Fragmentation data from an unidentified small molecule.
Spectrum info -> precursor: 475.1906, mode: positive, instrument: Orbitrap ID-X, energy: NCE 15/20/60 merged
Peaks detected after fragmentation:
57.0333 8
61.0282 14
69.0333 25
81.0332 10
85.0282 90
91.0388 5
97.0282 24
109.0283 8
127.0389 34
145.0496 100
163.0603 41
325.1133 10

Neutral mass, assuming [M+NH4]+: 475.1906 - 18.0338 = 457.1568 Da.
At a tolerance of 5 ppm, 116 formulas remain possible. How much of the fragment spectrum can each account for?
C13H24FN7O10 -0.2 ppm, 100%
C19H22F3N5O5 -1.2 ppm, 100%
C14H28N5O10P -1.3 ppm, 100%
C20H27NO11 -3.6 ppm, 100%
Tied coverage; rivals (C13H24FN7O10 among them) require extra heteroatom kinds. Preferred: C20H27NO11, -3.6 ppm, RDBE 8.
Main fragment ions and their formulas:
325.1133 C12H21O10+, loss of C8H10N2O
163.0603 C6H11O5+, loss of C14H20N2O6
145.0496 C6H9O4+, loss of C14H22N2O7
127.0389 C6H7O3+, loss of C14H24N2O8
97.0282 C5H5O2+, loss of C15H26N2O9
85.0282 C4H5O2+, loss of C16H26N2O9
81.0332 C5H5O+, loss of C15H26N2O10
69.0333 C4H5O+, loss of C16H26N2O10
61.0282 C2H5O2+, loss of C18H26N2O9
Identified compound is amygdalin; C20H27NO11; N#CC(OC1OC(COC2OC(CO)C(O)C(O)C2O)C(O)C(O)C1O)c1ccccc1
NP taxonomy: Amino acids and Peptides > Amino acid glycosides
Occurs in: Prunus armeniaca, Prunus persica, Prunus domestica, Prunus sibirica, among others
